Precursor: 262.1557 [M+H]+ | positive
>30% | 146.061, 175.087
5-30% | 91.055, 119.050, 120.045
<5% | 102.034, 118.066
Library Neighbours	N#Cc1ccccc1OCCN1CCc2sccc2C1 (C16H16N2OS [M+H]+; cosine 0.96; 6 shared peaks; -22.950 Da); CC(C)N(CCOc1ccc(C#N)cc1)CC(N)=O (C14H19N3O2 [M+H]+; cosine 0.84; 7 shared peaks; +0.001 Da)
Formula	C14H19N3O2
Rdbe	7
Smiles	c1(C#N)ccccc1OCCN(CC(N)=O)C(C)C
Name	2-{[2-(2-cyanophenoxy)ethyl](propan-2-yl)amino}acetamide
Instrument	Bruker timsTOF Pro 2
Collision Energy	40 eV
Ccs	157.6
